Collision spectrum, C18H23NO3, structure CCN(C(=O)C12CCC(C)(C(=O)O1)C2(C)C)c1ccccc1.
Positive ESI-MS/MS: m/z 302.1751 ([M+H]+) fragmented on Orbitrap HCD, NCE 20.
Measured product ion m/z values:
{109.1011, 9} [C8H13+]; {120.0443, 13} [C7H6NO+]; {122.0963, 9} [C8H12N+]; {148.0756, 100} [C9H10NO+]; {153.0909, 4} [C9H13O2+]; {256.1696, 35} [C17H22NO+]; {258.1854, 2} [C17H24NO+]; {284.1647, 7} [C18H22NO2+]; {302.1752, 30} [C18H24NO3+]
